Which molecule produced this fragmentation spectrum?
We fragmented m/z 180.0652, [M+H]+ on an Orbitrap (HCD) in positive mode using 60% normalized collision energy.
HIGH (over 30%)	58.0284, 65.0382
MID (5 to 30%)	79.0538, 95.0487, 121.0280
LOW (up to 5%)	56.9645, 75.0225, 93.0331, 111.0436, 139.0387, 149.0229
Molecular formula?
C9H9NO3
What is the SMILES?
CNC(=O)c1cccc(C(=O)O)c1
Common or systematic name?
3-(methylcarbamoyl)benzoic Acid
